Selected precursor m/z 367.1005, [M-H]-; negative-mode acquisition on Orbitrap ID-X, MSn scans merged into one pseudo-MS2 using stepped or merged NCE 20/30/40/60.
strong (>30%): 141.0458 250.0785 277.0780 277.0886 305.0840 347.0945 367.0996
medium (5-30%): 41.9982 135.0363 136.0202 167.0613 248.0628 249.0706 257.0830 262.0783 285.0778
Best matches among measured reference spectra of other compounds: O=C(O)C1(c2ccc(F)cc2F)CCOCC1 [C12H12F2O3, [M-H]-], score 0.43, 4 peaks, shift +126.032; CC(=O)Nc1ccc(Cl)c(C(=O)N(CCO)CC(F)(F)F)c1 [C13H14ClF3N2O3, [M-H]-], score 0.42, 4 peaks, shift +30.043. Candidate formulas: C19H14F2N4O2 (-1.9 ppm), C20H18FN2O2P (-3.3 ppm), C12H19F3N6S2 (+3.5 ppm), C22H16N4S (-4.9 ppm); 67 CHNOPSFCl formulas within 5 ppm. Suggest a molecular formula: C19H14F2N4O2. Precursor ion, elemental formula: C19H13F2N4O2-. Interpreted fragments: 347.0945 C19H12FN4O2-; 305.0840 C17H10FN4O-; 141.0458 C9H5N2-. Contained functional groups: amide, benzene ring, indole, aryl fluoride. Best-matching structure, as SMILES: Cc1nnc(-c2cc3ccccc3n2CC(=O)Nc2ccc(F)cc2F)o1.
